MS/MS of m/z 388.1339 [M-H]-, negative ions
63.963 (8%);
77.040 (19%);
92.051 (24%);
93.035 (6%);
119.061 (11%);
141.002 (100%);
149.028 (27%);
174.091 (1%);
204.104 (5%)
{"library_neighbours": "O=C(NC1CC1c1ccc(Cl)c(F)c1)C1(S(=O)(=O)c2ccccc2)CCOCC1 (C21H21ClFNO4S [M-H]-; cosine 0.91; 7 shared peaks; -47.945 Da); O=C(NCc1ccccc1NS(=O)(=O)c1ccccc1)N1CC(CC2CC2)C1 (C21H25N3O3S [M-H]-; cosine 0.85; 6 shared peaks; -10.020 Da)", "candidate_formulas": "C19H23N3O4S (+0.6 ppm), C12H26ClFN5O4P (+4.3 ppm), C16H22ClF2N5O2 (-4.7 ppm), C15H29ClFNO5S (-7.0 ppm); 111 CHNOPSFCl formulas within 10 ppm", "formula": "C19H23N3O4S", "smiles": "O=C(NC1CCCc2cn[nH]c21)C1(S(=O)(=O)c2ccccc2)CCOCC1", "instrument": "Bruker timsTOF Pro 2", "collision_energy": "60 eV", "ccs": "182.0"}
